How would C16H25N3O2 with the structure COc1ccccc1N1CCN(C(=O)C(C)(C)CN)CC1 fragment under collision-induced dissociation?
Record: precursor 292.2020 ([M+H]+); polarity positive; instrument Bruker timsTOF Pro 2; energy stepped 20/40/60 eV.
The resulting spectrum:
292.203 21.7
275.176 69.5
244.158 3.7
193.135 100.0
150.092 24.1
121.054 8.3
120.045 21.8
118.066 5.7
